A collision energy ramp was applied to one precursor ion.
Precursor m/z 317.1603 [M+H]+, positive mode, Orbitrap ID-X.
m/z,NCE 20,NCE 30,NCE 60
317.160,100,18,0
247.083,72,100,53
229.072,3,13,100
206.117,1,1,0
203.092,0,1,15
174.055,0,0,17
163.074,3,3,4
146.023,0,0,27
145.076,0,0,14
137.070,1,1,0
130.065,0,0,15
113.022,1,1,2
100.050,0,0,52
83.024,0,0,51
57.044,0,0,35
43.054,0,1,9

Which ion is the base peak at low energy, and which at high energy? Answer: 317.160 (C16H21N4O3+) and 229.072 (C11H9N4O2+), respectively.
{"fragments": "247.083 C11H11N4O3+; 229.072 C11H9N4O2+; 203.092 C10H11N4O+; 174.055 C10H8NO2+; 146.023 C8H4NO2+; 130.065 C9H8N+", "formula": "C16H20N4O3", "smiles": "CCCCCOC(=O)c1ccc(Nc2nc(=O)[nH]nc2C)cc1", "name": "pentyl 4-[(6-methyl-3-oxo-2,3-dihydro-1,2,4-triazin-5-yl)amino]benzoate"}
